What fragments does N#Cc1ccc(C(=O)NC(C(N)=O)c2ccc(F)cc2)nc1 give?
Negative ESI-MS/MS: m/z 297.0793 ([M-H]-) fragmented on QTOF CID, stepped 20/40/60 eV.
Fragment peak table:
mz,intensity,formula
103.0307,43,
116.0262,10,
122.0416,12,C7H5FN-
150.0364,6,C8H5FNO-
199.0669,5,C12H8FN2-
226.0788,100,C13H9FN3-
254.0739,80,C14H9FN3O-
Collision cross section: 169.4
